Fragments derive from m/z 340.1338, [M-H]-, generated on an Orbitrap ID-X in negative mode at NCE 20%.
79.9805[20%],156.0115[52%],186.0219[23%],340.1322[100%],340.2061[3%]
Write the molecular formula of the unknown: C15H23N3O4S. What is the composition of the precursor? C15H22N3O4S-. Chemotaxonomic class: Benzenoids > Benzene and substituted derivatives > Benzenesulfonamides. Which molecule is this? Levosulpiride. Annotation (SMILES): CCN1CCCC1CNC(=O)c1cc(S(N)(=O)=O)ccc1OC.
